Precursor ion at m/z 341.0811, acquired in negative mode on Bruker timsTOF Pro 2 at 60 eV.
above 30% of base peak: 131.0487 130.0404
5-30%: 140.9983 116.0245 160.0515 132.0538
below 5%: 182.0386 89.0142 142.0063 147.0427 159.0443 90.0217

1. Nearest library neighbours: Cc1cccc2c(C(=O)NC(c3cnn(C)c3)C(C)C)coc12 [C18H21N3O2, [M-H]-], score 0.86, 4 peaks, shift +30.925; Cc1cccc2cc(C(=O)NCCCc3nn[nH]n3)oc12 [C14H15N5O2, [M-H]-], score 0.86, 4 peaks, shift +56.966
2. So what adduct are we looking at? [M-H]-
3. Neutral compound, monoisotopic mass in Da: 342.0884
4. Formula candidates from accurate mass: C17H15ClN4O2 (+0.1 ppm), C13H16FN4O4P (-2.8 ppm), C17H20ClFO2S (+8.0 ppm), C9H16ClFN6O5 (+8.5 ppm); 103 CHNOPSFCl formulas within 10 ppm
5. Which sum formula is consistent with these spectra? C17H15ClN4O2
6. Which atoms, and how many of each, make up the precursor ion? C17H14ClN4O2-
7. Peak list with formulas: 131.0487 C9H7O-; 130.0404 C7H4N3-; 116.0245 C6H2N3-
8. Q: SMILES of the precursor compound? n1c(C)[nH]c2ncc(C(=O)N3CC(C)Oc4ccc(Cl)cc43)cc12
